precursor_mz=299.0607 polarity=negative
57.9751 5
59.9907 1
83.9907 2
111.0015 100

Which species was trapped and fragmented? [M-H]-. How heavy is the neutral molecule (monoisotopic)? 300.0681. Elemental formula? C14H12N4O2S. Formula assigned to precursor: C14H11N4O2S-. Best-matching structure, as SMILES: O=c1[nH]c2ccccc2c(=O)n1CCSc1ncccn1. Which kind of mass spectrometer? Orbitrap ID-X. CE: NCE 60%.
